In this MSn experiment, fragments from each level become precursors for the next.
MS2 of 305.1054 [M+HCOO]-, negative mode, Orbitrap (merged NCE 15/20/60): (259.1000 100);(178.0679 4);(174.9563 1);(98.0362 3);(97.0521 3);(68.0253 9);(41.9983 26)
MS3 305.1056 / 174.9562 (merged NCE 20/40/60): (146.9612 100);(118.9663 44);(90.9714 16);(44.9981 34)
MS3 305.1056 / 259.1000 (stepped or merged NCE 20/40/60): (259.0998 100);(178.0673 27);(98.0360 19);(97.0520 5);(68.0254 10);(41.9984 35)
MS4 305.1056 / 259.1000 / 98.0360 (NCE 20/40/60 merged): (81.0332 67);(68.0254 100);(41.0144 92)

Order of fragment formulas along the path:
C14H14FN4O3-, minus CH2O2 gives C13H12FN4O-
{"formula": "C13H13FN4O", "smiles": "c1(F)ccc(C2CC2C(=O)NCc2ncn[nH]2)cc1", "name": "(1R,2R)-2-(4-fluorophenyl)-N-[(4H-1,2,4-triazol-3-yl)methyl]cyclopropane-1-carboxamide"}
